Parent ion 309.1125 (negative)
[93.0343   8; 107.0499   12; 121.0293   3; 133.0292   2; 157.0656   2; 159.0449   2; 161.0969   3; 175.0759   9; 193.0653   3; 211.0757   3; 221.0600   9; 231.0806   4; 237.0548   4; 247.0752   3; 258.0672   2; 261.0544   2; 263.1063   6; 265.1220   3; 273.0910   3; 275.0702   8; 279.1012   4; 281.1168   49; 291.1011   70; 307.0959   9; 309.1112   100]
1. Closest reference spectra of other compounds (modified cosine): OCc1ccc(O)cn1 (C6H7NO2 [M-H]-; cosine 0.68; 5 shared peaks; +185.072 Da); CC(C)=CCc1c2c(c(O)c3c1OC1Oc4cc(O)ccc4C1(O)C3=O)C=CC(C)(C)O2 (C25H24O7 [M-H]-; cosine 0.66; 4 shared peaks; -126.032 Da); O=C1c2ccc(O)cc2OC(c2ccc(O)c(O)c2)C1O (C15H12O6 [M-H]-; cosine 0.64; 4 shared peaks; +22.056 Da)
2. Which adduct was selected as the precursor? [M-H]-
3. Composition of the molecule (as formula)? C19H18O4
4. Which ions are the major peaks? 291.1011 C19H15O3-; 281.1168 C18H17O3-; 221.0600 C15H9O2-; 175.0759 C11H11O2-; 107.0499 C7H7O-
5. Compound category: Phenanthrenes and derivatives / Phenanthrols
6. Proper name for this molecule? 1,7,8-trihydroxy-3-methyl-2,3,4,7-tetrahydro-1H-benzo[a]anthracen-12-one
7. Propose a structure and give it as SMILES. CC1Cc2ccc3c(c2C(O)C1)C(=O)c1cccc(O)c1C3O
8. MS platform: Orbitrap ID-X
9. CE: stepped or merged NCE 20/30/60
